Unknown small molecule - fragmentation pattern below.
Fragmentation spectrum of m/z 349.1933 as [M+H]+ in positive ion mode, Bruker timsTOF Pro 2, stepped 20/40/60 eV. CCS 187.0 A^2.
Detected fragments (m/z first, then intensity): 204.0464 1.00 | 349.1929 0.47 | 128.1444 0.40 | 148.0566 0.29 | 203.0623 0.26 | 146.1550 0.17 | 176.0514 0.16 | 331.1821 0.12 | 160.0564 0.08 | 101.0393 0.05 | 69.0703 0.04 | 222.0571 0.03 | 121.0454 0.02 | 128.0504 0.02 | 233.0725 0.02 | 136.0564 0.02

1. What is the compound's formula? C19H25FN2O3
2. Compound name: 6-fluoro-N-[4-hydroxy-2-(2-methylpropyl)butyl]-8-methyl-4-oxo-1,4-dihydroquinoline-3-carboxamide
3. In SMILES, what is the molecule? Cc1cc(F)cc2c(=O)c(C(=O)NCC(CCO)CC(C)C)c[nH]c12
